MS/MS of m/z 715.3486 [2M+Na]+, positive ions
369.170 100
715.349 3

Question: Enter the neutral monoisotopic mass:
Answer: 346.1794
Question: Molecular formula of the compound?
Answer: C21H22N4O
Question: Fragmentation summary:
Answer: 369.170 C21H22N4NaO+
Question: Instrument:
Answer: Bruker timsTOF Pro 2
Question: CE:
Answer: 20/40/60 eV combined
Question: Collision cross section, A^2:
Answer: 292.1
